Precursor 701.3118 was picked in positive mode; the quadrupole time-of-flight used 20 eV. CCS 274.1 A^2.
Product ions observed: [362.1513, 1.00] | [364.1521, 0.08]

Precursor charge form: [2M+Na]+
Calculate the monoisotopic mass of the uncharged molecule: 339.1617
Give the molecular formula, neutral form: C16H25N3O3S
